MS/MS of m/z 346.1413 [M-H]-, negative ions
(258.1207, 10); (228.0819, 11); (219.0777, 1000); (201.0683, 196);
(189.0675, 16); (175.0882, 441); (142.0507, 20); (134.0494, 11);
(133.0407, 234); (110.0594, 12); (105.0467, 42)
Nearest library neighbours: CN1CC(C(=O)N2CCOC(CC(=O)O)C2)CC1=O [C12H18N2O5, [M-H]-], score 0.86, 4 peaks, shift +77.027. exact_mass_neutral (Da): 347.1481. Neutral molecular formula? C17H21N3O5. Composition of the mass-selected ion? C17H20N3O5-. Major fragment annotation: 219.0777 C11H11N2O3-; 201.0683 C11H9N2O2-; 175.0882 C10H11N2O-; 133.0407 C7H5N2O-; 105.0467 C6H5N2-. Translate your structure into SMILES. O=C(O)CC1CN(C(=O)C2CC(=O)N(Cc3ccccn3)C2)CCO1. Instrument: Bruker timsTOF Pro 2. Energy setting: 40 eV. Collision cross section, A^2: 179.2.
